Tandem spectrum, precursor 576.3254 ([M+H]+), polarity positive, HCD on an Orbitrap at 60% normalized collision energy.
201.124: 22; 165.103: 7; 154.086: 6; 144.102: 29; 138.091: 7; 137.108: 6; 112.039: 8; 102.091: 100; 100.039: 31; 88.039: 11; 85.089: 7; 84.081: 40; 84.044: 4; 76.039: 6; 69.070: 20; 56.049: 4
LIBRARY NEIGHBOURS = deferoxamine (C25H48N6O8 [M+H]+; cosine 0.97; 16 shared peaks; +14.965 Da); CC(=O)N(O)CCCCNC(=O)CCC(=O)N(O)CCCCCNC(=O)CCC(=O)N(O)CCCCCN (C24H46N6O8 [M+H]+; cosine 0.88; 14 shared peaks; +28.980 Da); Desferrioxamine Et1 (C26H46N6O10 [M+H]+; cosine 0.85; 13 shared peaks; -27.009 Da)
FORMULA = C25H45N5O10
FRAGMENTS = 201.124 C9H17N2O3+, 144.102 C7H14NO2+, 102.091 C5H12NO+, 100.039 C4H6NO2+, 84.081 C5H10N+
CLASS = Lipids and lipid-like molecules > Fatty Acyls > Fatty amides
GROUPS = carboxylic acid, amide
SMILES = CC(=O)N(O)CCCCCNC(=O)CCC(=O)N(O)CCCCCNC(=O)CCC(=O)N(O)CCCCC(=O)O
NAME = MFO-1
